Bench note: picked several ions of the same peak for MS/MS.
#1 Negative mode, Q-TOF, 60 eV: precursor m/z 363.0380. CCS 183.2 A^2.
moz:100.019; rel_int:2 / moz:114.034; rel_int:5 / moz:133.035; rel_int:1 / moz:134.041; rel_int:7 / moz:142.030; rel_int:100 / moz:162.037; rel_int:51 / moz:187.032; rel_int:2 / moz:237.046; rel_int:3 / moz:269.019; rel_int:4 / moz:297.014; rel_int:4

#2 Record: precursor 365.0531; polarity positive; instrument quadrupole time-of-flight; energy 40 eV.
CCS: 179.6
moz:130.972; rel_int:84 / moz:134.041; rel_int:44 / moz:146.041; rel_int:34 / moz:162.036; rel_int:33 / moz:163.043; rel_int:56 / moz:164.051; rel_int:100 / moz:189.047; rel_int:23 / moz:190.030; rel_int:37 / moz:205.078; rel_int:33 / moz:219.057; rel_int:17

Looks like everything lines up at 364.0453 from 363.0380 as [M-H]-, 364.0458 from 365.0531 as [M+H]+ neutral.
Formula: C17H14ClFN2O2S
Fragments: from the [M-H]- precursor, 269.019 C14H6FN2OS-; 162.037 C9H5FNO-; 142.030 C9H4NO-; 134.041 C8H5FN-; 114.034 C8H4N-
Smiles: CCN(Cc1ccc(Cl)s1)C(=O)c1cc(=O)[nH]c2ccc(F)cc12
